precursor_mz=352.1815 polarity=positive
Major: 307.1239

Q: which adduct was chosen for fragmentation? [M+H]+. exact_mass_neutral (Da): 351.1747. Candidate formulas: C21H22FN3O (-1.3 ppm), C23H26ClN (-3.3 ppm), C15H27ClFN3O3 (+4.9 ppm); 21 CHNOPSFCl formulas within 5 ppm. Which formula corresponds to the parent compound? C21H22FN3O. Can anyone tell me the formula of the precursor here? C21H23FN3O+. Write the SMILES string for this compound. CN(C)C1CCc2[nH]c3ccc(NC(=O)c4ccc(F)cc4)cc3c2C1. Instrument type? Orbitrap ID-X. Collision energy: 30% (normalized).
